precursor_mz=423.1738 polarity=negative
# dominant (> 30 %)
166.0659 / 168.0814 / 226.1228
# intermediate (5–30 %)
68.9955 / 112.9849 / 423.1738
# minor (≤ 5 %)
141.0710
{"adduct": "[M-H]-", "candidate_formulas": "C16H29F5N2O3S (-2.0 ppm), C24H28N2O3S (-2.3 ppm), C20H30ClN4O2P (+3.7 ppm), C17H28N8OS2 (-3.9 ppm), C24H26ClFN4 (-4.5 ppm); 77 CHNOPSFCl formulas within 5 ppm", "formula": "C24H28N2O3S", "smiles": "Cc1ccc(S(=O)(=O)NCC(c2cccc3ccccc23)N2CCOCC2)cc1C", "instrument": "Orbitrap ID-X, MSn scans merged into one pseudo-MS2", "collision_energy": "merged NCE 20/30/40/60"}
